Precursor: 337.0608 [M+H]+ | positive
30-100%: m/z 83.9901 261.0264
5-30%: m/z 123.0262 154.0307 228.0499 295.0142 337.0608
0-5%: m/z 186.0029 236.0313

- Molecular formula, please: C14H16N4S3
- Major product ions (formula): 295.0142 C11H11N4S3+, 261.0264 C11H9N4S2+, 154.0307 C5H6N4S+
- What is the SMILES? CC(C)SCc1nnc2sc(CSc3ccccc3)nn12
- MS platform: Orbitrap ID-X
- Collision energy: NCE 30%
